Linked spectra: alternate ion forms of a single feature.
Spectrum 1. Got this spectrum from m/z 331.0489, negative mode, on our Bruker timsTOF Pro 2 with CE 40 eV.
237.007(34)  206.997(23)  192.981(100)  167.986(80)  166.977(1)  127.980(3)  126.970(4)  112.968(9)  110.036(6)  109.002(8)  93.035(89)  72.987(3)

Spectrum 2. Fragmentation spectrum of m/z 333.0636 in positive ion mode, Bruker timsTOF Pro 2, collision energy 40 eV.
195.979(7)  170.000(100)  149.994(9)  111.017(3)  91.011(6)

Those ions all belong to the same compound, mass 332.0562 from 331.0489 as [M-H]-, 332.0563 from 333.0636 as [M+H]+.
Provide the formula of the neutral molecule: C12H11F3N4O2S. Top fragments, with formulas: from the [M+H]+ precursor, 195.979 C4HF3N3OS+; 170.000 C3H3F3N3S+; 149.994 C3H2F2N3S+. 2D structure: O=C(NCCOc1ccccc1)Nc1nnc(C(F)(F)F)s1. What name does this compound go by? 1-(2-phenoxyethyl)-3-[5-(trifluoromethyl)-1,3,4-thiadiazol-2-yl]urea.
